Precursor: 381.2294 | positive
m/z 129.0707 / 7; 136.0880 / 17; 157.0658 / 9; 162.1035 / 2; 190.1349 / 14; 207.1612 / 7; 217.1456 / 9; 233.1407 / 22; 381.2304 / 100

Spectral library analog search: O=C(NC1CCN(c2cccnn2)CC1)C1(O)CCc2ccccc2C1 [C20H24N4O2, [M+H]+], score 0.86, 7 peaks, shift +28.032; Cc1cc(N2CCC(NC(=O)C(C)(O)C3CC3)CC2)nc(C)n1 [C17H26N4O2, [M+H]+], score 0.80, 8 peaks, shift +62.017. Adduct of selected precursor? [M+H]+. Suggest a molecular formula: C22H28N4O2. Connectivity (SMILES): C(=O)(NC1CCN(c2cc(CC)ncn2)CC1)C1(O)CCc2ccccc2C1. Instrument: Bruker timsTOF Pro 2. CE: 20/40/60 eV combined. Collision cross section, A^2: 197.2.
